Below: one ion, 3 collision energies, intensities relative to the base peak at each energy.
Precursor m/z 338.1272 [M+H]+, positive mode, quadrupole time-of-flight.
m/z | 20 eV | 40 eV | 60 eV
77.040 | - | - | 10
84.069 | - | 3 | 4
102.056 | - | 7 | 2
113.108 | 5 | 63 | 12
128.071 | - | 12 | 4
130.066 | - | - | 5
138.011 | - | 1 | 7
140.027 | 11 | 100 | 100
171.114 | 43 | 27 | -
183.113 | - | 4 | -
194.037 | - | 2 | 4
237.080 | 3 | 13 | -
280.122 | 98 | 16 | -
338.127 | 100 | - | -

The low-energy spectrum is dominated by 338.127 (C16H21ClN3O3+), the high-energy spectrum by 140.027 (C7H7ClN+).
Base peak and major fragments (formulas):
280.122 C14H19ClN3O+, 237.080 C12H14ClN2O+, 171.114 C8H15N2O2+, 140.027 C7H7ClN+, 128.071 C6H10NO2+, 113.108 C6H13N2+, 77.040 C6H5+
Formula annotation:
C16H20ClN3O3
Top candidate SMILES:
C1CN(C(=O)CO)CCN1C1CCN(c2ccccc2Cl)C1=O
Structure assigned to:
1-(2-chlorophenyl)-3-[4-(2-hydroxyacetyl)piperazin-1-yl]pyrrolidin-2-one
